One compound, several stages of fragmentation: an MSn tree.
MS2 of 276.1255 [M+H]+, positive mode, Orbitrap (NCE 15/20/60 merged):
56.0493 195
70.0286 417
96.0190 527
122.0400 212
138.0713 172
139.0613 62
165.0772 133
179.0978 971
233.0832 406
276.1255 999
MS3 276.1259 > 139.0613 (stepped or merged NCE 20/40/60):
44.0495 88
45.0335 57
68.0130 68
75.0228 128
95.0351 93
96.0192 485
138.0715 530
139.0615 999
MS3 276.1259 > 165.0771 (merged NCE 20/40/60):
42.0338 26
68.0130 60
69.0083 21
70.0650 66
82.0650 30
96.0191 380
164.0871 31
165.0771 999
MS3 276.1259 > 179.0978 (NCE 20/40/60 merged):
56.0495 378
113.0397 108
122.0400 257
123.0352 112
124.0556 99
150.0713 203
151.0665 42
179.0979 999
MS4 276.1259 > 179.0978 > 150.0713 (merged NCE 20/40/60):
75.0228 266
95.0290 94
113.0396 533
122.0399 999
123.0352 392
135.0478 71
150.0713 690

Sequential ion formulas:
C13H15FN5O+ -(C8H8FN)-> C5H7N4O+
C13H15FN5O+ -(C6H6FN)-> C7H9N4O+
C13H15FN5O+ -(C3H3N3O)-> C10H12FN2+ -(CH3N)-> C9H9FN+
formula	C13H14FN5O
smiles	O=C(c1cn[nH]n1)N1CCN(c2ccc(F)cc2)CC1
name	1-(4-fluorophenyl)-4-(1H-1,2,3-triazole-4-carbonyl)piperazine
